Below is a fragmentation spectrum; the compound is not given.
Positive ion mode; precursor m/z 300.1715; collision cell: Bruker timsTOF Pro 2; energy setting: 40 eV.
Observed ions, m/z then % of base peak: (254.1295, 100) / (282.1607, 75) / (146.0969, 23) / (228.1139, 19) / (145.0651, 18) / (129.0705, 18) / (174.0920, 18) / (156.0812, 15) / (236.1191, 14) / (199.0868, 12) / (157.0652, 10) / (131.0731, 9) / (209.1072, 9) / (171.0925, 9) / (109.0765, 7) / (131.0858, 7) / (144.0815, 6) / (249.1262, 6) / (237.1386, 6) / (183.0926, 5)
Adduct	[M+H]+
Formula	C17H21N3O2
Smiles	Cc1ccc(-c2cnc(N3CCCC(O)C3)nc2)c(CO)c1
